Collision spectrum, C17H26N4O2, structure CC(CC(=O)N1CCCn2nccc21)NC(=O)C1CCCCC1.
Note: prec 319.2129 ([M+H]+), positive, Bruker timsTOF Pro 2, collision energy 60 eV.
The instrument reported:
69.034;7 [C4H5O+] / 83.086;25 [C6H11+] / 86.060;6 [C4H8NO+] / 96.056;100 [C4H6N3+] / 124.088;41 [C6H10N3+] / 128.107;7 [C7H14NO+] / 166.098;4 [C8H12N3O+]
